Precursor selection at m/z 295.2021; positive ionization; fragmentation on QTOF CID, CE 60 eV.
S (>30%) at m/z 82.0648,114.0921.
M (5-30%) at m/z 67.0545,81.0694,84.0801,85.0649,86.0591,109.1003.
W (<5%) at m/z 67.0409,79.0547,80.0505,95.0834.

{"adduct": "[M+H]+", "fragments": "114.0921 C6H12NO+; 82.0648 C5H8N+; 67.0545 C5H7+", "formula": "C16H26N2O3", "rdbe": "5", "smiles": "C1CN(C(=O)C=C2CCC(C)CC2)C(COC)(C(N)=O)C1", "name": "2-(methoxymethyl)-1-[2-(4-methylcyclohexylidene)acetyl]pyrrolidine-2-carboxamide"}
